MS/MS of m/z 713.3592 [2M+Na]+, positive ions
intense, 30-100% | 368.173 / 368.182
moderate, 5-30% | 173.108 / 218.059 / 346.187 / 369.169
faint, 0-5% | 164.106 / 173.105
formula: C19H24FN3O2
smiles: CCN(C(=O)NC(C)COc1ccccc1F)C(C)c1cccnc1
instrument: Bruker timsTOF Pro 2
collision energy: 40 eV
ccs: 254.5
